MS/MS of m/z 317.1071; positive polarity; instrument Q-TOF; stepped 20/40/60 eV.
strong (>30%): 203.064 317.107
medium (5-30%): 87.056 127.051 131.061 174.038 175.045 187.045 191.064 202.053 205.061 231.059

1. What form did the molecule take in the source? [M+H]+
2. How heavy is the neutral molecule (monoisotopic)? 316.0994
3. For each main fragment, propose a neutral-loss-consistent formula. 231.059 C12H11N2OS+; 203.064 C11H11N2S+; 174.038 C10H8NS+; 131.061 C8H7N2+; 127.051 C5H7N2O2+
4. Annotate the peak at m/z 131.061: C8H7N2+
5. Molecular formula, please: C15H16N4O2S
6. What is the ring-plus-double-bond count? 10
7. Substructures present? amide, aniline nitrogen, urea, benzene ring, thiazole
8. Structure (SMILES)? N(CC(=O)N1CCNC1=O)c1cccc(-c2nc(C)cs2)c1
